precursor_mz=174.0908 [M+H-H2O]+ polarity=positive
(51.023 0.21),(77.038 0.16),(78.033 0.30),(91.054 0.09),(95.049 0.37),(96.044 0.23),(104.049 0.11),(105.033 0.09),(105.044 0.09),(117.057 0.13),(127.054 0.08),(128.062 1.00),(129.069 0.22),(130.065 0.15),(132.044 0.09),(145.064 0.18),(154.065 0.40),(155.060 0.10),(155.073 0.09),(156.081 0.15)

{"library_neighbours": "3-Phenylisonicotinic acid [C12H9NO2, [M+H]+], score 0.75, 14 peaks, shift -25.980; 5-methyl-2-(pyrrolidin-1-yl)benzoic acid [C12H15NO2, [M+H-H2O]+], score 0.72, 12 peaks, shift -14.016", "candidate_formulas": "C6H14ClN5 (+1.6 ppm), C11H13NO2 (-2.8 ppm)", "formula": "C11H13NO2", "precursor_ion": "C11H12NO+", "fragments": "129.069 C10H9+, 128.062 C10H8+, 95.049 C6H7O+", "smiles": "O=C(O)c1ccccc1N1CCCC1", "instrument": "Orbitrap ID-X", "collision_energy": "NCE 60%"}
